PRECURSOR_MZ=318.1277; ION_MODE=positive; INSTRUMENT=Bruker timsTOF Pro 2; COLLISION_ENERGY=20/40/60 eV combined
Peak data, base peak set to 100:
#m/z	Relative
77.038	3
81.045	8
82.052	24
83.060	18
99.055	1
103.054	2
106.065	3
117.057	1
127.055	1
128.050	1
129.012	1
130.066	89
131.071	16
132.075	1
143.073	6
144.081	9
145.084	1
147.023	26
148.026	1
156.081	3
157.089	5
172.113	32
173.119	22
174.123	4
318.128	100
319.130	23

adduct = [M+H]+
formula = C16H19N3O2S
smiles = Cn1cc(S(=O)(=O)N2CC3(CCCC3)c3ccccc32)cn1
name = 1'-[(1-methyl-1H-pyrazol-4-yl)sulfonyl]-1',2'-dihydrospiro[cyclopentane-1,3'-indole]
